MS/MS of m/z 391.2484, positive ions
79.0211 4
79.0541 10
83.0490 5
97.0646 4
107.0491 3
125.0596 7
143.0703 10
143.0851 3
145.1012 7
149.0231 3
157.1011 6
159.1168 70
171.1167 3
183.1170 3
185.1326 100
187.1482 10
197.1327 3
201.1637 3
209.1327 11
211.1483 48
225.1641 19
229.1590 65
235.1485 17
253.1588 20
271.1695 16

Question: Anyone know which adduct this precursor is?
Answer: [M+H]+
Question: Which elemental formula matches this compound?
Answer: C23H34O5
Question: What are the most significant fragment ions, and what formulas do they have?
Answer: 271.1695 C18H23O2+, 253.1588 C18H21O+, 235.1485 C18H19+, 229.1590 C16H21O+, 225.1641 C17H21+, 211.1483 C16H19+, 185.1326 C14H17+, 159.1168 C12H15+
Question: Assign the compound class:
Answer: Organoheterocyclic compounds > Lactones > Delta valerolactones
Question: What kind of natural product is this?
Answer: Polyketides > Cyclic polyketides > Monacolins and Monacolin derivatives
Question: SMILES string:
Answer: CCC(C)C(=O)OC1CCC=C2C=CC(C)C(CCC3CC(O)CC(=O)O3)C21
Question: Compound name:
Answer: Mevastatin
Question: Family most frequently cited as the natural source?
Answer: Trichocomaceae
Question: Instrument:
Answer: Orbitrap ID-X
Question: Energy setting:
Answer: NCE 20
